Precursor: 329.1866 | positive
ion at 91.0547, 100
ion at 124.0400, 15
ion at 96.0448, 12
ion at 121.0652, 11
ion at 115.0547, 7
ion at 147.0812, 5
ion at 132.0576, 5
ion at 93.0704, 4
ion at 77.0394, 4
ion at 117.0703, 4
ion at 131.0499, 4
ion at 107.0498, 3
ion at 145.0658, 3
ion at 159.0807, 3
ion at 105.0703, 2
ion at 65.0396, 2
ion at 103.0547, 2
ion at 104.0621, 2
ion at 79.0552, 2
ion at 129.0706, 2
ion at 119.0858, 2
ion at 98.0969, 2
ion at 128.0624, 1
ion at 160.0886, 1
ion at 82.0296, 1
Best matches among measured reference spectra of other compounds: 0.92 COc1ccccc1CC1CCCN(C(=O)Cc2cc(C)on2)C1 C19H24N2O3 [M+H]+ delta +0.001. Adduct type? [M+H]+. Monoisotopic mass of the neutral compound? 328.1787. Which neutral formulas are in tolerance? C12H30ClN4O2P (-0.5 ppm), C19H24N2O3 (+1.9 ppm), C17H23F3N2O (+9.4 ppm); 37 CHNOPSFCl formulas within 10 ppm. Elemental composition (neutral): C19H24N2O3. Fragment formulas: 124.0400 C6H6NO2+; 96.0448 C5H6NO+; 91.0547 C7H7+. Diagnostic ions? 91.0547 = benzyl/tropylium; 77.0394 = phenyl. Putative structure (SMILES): COc1ccccc1C1CCC(C)CN1C(=O)Cc1cc(C)on1. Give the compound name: 1-[2-(2-methoxyphenyl)-5-methylpiperidin-1-yl]-2-(5-methyl-1,2-oxazol-3-yl)ethan-1-one. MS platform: Bruker timsTOF Pro 2. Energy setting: 60 eV. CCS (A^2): 176.6.
